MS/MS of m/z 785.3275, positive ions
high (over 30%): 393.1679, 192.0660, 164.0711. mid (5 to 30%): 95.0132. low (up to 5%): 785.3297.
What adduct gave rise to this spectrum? [2M+H]+. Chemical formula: C20H20N6O3. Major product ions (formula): 393.1679 C20H21N6O3+; 192.0660 C10H10NO3+; 164.0711 C9H10NO2+; 95.0132 C5H3O2+. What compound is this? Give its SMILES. O=C(Nc1cccc(-c2nnnn2C2CC2)c1)C1CCCN1C(=O)c1ccco1. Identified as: (2S)-N-[3-(1-cyclopropyl-1H-1,2,3,4-tetrazol-5-yl)phenyl]-1-(furan-2-carbonyl)pyrrolidine-2-carboxamide. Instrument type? Bruker timsTOF Pro 2. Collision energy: 20/40/60 eV combined. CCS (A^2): 274.3.
